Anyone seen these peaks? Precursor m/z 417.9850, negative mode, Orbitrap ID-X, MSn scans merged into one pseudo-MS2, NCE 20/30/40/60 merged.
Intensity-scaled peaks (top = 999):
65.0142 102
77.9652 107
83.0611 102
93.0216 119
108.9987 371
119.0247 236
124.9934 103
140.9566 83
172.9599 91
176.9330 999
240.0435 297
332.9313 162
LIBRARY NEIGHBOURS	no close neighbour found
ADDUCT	[M-H]-
CANDIDATE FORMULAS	C14H10Cl2F2N5O2P (+1.3 ppm), C20H7FN3O3PS (-1.7 ppm), C15H15Cl2N3O3S2 (-2.2 ppm), C14H12ClF5NO2PS (-2.9 ppm), C14H7F2NO12 (-3.2 ppm); 124 CHNOPSFCl formulas within 5 ppm
FORMULA	C15H15Cl2N3O3S2
FRAGMENTS	176.9330 C6H3Cl2S-, 108.9987 C5H3NS-, 83.0611 C4H7N2-, 77.9652 NO2S-, 65.0142 C3HN2-
RDBE	9
CLASS	Thioethers / Aryl thioethers
SMILES	CCCNC(=O)NS(=O)(=O)c1cnccc1Sc1ccc(Cl)c(Cl)c1
